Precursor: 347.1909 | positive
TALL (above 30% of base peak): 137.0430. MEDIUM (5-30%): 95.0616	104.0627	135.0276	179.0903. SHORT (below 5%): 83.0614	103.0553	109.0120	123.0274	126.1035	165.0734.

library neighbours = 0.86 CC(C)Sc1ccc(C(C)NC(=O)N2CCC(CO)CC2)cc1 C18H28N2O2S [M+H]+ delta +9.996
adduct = [M+H]+
formula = C18H26N4OS
precursor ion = C18H27N4OS+
fragments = 179.0903 C11H15S+; 137.0430 C8H9S+; 135.0276 C8H7S+; 104.0627 C8H8+; 95.0616 C5H7N2+
name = 3-methyl-3-[(1-methyl-1H-pyrazol-4-yl)methyl]-1-{1-[4-(propan-2-ylsulfanyl)phenyl]ethyl}urea
smiles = CC(C)Sc1ccc(C(C)NC(=O)N(C)Cc2cnn(C)c2)cc1
instrument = Bruker timsTOF Pro 2
collision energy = 40 eV
ccs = 179.4
